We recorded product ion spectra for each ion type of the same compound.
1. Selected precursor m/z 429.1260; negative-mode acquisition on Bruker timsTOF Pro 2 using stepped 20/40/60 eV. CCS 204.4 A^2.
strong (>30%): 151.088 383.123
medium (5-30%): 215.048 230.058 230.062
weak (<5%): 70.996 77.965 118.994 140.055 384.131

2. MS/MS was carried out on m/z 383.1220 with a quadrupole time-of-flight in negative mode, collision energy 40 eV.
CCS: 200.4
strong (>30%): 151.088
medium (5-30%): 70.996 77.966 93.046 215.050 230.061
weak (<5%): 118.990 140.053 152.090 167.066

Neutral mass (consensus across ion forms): 384.1278 from 429.1260 as [M+HCOO]-, 384.1293 from 383.1220 as [M-H]-
Assigned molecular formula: C16H24N4O3S2
Fragment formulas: from the [M+HCOO]- precursor, 383.123 C16H23N4O3S2-; 151.088 C8H11N2O-; 77.965 NO2S-
In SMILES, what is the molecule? CC(C)c1nc(CCNS(=O)(=O)c2cnn(C3CCOCC3)c2)cs1
